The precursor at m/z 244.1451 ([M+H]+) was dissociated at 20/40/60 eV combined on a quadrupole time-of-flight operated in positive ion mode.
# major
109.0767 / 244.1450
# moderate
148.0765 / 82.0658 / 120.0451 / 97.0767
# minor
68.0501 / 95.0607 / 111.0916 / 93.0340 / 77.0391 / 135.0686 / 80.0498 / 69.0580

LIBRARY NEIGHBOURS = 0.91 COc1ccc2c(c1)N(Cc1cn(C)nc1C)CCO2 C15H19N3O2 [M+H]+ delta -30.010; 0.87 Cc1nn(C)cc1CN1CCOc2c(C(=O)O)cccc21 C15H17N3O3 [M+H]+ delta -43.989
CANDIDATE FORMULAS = C11H18FN3O2 (-2.0 ppm), C14H17N3O (+2.7 ppm), C12H22NO2P (-4.1 ppm), C13H22ClNO (-4.8 ppm); 8 CHNOPSFCl formulas within 10 ppm
FORMULA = C14H17N3O
SMILES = Cc1nn(C)cc1CN1CCOc2ccccc21
